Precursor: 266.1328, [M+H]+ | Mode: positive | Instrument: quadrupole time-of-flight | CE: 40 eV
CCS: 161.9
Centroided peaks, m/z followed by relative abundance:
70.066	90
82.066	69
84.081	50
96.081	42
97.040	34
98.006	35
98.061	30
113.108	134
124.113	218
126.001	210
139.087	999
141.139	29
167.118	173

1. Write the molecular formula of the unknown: C13H19N3OS
2. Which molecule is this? N-(thiophen-3-yl)-[1,3'-bipyrrolidine]-1'-carboxamide
3. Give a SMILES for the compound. O=C(Nc1ccsc1)N1CCC(N2CCCC2)C1
